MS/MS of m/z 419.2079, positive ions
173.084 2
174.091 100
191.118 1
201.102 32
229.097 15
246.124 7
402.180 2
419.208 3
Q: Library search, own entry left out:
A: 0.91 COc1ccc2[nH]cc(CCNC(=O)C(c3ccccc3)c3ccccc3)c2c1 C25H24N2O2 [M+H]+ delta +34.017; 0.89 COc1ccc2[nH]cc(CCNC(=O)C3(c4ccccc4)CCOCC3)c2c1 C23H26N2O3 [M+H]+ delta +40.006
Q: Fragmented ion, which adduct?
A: [M+H]+
Q: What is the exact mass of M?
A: 418.2005
Q: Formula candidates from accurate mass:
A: C24H26N4O3 (+0.3 ppm), C17H32ClN6O2P (-1.6 ppm), C19H26F4N4O2 (+3.4 ppm), C21H33ClF2N2S (-3.5 ppm), C18H37Cl2FN2OS (+4.4 ppm); 62 CHNOPSFCl formulas within 5 ppm
Q: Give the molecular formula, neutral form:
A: C24H26N4O3
Q: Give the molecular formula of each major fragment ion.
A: 246.124 C13H16N3O2+, 229.097 C13H13N2O2+, 201.102 C12H13N2O+, 174.091 C11H12NO+
Q: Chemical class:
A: Organoheterocyclic compounds > Azoles > Pyrazoles
Q: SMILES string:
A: COc1ccc2[nH]cc(CCNC(=O)Cc3c(-c4ccc(OC)cc4)n[nH]c3C)c2c1
Q: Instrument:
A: Orbitrap ID-X
Q: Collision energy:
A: NCE 30%
